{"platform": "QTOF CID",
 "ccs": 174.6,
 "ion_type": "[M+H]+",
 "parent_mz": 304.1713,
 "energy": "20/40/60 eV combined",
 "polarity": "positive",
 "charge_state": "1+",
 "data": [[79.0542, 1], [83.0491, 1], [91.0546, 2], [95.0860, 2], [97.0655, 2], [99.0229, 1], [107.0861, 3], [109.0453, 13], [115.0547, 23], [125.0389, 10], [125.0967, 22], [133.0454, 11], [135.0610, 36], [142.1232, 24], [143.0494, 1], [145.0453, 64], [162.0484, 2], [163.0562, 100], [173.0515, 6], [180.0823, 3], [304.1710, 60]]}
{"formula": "C18H22FNO2", "smiles": "CC1(C)C(NC(=O)C2CC2c2ccc(F)cc2)C2CCOC21"}
